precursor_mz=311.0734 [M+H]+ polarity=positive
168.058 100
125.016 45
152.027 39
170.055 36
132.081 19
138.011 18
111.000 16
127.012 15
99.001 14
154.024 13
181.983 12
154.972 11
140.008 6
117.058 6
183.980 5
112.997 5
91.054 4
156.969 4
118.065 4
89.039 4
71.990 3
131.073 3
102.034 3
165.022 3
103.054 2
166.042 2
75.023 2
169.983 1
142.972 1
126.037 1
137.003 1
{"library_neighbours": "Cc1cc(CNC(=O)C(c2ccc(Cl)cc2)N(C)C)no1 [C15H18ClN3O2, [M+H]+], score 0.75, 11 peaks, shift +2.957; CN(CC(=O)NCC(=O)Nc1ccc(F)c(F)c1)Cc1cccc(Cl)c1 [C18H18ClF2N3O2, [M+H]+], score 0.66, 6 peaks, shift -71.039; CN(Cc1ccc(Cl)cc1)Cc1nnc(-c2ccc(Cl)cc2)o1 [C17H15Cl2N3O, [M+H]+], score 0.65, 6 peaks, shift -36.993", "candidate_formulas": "C13H15ClN4OS (+2.0 ppm), C16H13F3OS (+7.1 ppm), C9H19N4O2PS2 (-8.3 ppm), C10H19ClN4OS2 (-8.9 ppm); 70 CHNOPSFCl formulas within 10 ppm", "formula": "C13H15ClN4OS", "fragments": "168.058 C9H11ClN+; 152.027 C8H7ClN+; 138.011 C7H5ClN+; 132.081 C9H10N+; 125.016 C7H6Cl+", "diagnostic_ions": "125.016 = chlorobenzyl, 91.054 = benzyl/tropylium", "groups": "amide, tertiary amine, benzene ring, aryl chloride", "smiles": "Cc1nnc(NC(=O)C(c2ccc(Cl)cc2)N(C)C)s1", "name": "2-(4-chlorophenyl)-2-(dimethylamino)-N-(5-methyl-1,3,4-thiadiazol-2-yl)acetamide", "instrument": "Bruker timsTOF Pro 2", "collision_energy": "60 eV", "ccs": "171.4"}
